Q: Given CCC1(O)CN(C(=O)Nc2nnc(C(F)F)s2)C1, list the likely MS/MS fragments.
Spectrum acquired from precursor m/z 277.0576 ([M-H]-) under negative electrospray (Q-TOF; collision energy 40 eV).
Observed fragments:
+++ [> 30 %]:
110.048 [C5H6N2O-] 112.051 125.072 [C6H9N2O-] 168.077
++ [5–30 %]:
109.988 129.987 [C3HFN3S-] 149.993 [C3H2F2N3S-]
+ [≤ 5 %]:
81.976 96.020 97.029 [C5H5O2-] 100.075 [C5H10NO-] 127.992 [C3H2N3OS-]
Ion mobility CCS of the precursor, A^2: 160.7
